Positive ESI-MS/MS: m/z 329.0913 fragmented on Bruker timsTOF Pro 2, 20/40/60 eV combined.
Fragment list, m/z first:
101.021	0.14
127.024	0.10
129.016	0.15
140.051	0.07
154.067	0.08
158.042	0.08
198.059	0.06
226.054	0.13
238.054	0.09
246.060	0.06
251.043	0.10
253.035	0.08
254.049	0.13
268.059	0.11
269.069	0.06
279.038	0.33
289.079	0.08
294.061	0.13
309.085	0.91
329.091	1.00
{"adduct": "[M+H]+", "neutral_losses": "FH (hydrogen fluoride) to 309.085", "formula": "C15H12F4N2O2", "smiles": "COc1ccc(N(C)C(=O)c2cccnc2C(F)(F)F)cc1F"}
